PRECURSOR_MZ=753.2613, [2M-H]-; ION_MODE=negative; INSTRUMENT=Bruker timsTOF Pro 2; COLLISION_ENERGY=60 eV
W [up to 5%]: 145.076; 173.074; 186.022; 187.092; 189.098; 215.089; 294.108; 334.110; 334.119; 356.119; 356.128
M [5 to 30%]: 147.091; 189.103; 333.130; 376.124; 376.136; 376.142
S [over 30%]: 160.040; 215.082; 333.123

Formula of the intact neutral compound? C19H18F3N3O2
Label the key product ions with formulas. 215.082 C12H11N2O2-, 147.091 C9H11N2-, 145.076 C9H9N2-
Groups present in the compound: amide; urea; benzene ring; trifluoromethyl
Can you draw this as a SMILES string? CC(=O)Nc1cccc2c1CCN(C(=O)Nc1ccc(C(F)(F)F)cc1)C2
